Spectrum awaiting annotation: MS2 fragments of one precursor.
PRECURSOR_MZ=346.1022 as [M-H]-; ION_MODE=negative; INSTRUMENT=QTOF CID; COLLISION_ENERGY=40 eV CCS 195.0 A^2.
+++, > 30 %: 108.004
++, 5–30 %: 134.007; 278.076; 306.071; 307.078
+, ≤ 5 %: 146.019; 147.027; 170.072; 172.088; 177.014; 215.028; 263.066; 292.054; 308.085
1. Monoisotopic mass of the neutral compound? 347.1092
2. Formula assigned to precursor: C20H16N3OS-
3. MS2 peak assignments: 307.078 C17H13N3OS-; 306.071 C17H12N3OS-; 278.076 C16H12N3S-; 134.007 C7H4NS-; 108.004 C6H4S-
4. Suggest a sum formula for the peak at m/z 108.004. C6H4S-
5. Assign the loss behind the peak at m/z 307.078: C3H3
6. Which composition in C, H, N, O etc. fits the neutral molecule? C20H17N3OS
7. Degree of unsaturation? 14
8. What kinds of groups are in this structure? amide, thioether, benzene ring, pyrazole, alkyne
9. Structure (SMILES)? C#CCSc1cccc(C(=O)Nc2nn(-c3ccccc3)cc2C)c1
